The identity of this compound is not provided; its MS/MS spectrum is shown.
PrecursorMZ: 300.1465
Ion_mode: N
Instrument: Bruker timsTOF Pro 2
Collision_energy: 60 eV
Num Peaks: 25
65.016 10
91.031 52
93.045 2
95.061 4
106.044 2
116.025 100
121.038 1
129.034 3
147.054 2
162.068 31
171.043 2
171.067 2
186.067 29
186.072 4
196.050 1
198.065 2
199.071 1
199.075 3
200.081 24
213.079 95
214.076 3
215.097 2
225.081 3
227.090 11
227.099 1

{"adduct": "[M-H]-", "formula": "C15H19N5O2", "smiles": "CCNC(=O)CNc1ccc(-c2nc(C)c(C)c(=O)[nH]2)cn1"}
